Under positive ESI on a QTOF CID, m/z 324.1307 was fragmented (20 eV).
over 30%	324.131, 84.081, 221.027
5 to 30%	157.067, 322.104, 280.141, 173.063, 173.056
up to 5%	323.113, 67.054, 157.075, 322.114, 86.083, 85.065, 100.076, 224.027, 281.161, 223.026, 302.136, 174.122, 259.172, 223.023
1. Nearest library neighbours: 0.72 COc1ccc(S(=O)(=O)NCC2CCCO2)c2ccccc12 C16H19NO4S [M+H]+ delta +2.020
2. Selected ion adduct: [M+Na]+
3. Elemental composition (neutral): C16H19N3O3
4. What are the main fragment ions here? 280.141 C15H19N3NaO+; 84.081 C5H10N+; 67.054 C5H7+
5. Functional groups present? amide, benzene ring
6. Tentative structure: C=C(C)CN(CC)C(=O)Cn1c(-c2ccccc2)noc1=O
